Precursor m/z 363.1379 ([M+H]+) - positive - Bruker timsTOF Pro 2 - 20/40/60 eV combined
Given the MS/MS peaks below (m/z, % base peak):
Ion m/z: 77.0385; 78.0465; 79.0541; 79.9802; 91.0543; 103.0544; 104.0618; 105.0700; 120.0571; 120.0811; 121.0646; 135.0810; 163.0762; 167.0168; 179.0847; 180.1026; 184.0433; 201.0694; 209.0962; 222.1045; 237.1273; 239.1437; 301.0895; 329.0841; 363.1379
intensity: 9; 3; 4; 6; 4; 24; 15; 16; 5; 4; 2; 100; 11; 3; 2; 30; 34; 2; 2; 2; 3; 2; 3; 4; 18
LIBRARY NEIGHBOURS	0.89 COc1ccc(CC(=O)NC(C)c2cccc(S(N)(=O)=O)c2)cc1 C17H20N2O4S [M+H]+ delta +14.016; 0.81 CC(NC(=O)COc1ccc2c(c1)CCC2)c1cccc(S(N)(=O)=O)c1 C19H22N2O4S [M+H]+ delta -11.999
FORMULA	C18H22N2O4S
FRAGMENTS	184.0433 C8H10NO2S+; 180.1026 C10H14NO2+; 135.0810 C9H11O+
SMILES	COc1cc(CC(=O)NC(C)c2cccc(S(N)(=O)=O)c2)ccc1C
